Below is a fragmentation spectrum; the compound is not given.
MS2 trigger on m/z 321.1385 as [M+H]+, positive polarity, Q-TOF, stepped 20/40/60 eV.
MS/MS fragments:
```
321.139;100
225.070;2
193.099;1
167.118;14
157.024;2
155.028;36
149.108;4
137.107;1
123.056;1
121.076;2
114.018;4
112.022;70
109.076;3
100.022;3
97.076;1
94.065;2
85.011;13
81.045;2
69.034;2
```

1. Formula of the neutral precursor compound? C15H20N4O2S
2. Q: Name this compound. (2S,3S)-2-(1-ethyl-1H-pyrazol-4-yl)-N-[(4-methyl-1,3-thiazol-5-yl)methyl]oxolane-3-carboxamide
3. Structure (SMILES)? CCn1cc(C2OCCC2C(=O)NCc2scnc2C)cn1
